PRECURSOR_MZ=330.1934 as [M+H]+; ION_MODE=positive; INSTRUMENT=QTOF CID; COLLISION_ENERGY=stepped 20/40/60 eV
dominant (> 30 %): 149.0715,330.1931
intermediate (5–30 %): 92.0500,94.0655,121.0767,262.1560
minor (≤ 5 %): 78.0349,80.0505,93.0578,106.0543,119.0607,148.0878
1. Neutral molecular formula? C17H23N5O2
2. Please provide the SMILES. N(C)(C)c1ccncc1C(=O)NC1CC(Cn2ccnc2)CC1O
